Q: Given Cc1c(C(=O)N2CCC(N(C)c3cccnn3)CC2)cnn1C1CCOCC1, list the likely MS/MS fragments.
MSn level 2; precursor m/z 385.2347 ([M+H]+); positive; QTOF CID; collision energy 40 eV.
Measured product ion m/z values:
Mass = 109.0400; 110.0718; 163.0870; 193.0976; 219.1244
RA = 85; 2; 3; 100; 5
Collision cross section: 201.8
